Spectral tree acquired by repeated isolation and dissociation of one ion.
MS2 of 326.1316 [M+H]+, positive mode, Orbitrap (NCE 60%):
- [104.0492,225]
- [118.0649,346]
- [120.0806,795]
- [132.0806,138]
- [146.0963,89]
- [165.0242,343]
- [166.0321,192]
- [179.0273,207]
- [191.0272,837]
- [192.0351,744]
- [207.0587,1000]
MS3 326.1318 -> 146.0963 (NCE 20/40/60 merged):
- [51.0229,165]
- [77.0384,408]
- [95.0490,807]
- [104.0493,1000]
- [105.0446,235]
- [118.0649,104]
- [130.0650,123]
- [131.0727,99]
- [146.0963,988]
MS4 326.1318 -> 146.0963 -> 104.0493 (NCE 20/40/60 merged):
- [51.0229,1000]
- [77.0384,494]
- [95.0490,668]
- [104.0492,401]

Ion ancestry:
C18H20N3OS+ -(C8H8N2OS)-> C10H12N+ -(C3H6)-> C7H6N+
Which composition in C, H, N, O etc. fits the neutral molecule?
C18H19N3OS
Library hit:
4-methoxy-2-(4-phenylpiperazin-1-yl)-1,3-benzothiazole
What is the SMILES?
COc1cccc2sc(N3CCN(c4ccccc4)CC3)nc12
